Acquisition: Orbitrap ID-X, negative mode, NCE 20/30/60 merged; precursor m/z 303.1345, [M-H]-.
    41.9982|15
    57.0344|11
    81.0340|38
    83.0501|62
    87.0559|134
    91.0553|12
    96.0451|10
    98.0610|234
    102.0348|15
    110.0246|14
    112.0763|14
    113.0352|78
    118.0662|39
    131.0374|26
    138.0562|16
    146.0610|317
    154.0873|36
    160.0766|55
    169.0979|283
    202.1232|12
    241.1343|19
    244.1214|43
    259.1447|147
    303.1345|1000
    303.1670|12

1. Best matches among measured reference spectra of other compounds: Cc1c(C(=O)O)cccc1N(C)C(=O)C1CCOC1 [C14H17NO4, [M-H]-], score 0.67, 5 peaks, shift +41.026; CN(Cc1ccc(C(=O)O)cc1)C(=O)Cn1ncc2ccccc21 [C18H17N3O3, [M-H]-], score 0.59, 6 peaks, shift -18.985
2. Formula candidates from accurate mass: C16H20N2O4 (-1.7 ppm), C17H21FN2S (+2.7 ppm), C9H17FN8O3 (+3.3 ppm), C15H23F2O2P (+4.6 ppm); 16 CHNOPSFCl formulas within 5 ppm
3. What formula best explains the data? C16H20N2O4
4. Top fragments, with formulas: 259.1447 C15H19N2O2-, 169.0979 C8H13N2O2-, 160.0766 C10H10NO-, 146.0610 C9H8NO-, 113.0352 C4H5N2O2-, 98.0610 C5H8NO-, 87.0559 C3H7N2O-, 83.0501 C5H7O-
5. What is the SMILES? CN(Cc1ccc(C(=O)O)cc1)C(=O)CN1CCCCC1=O
